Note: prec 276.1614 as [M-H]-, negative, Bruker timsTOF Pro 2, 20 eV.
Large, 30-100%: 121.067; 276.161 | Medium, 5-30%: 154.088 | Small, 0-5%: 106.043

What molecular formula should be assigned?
C16H23NO3
Which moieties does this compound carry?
carboxylic acid; tertiary amine; benzene ring; piperidine
Can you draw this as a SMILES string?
CCc1cccc(OCCN2CCCC(C(=O)O)C2)c1
Assigned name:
1-[2-(3-ethylphenoxy)ethyl]piperidine-3-carboxylic acid
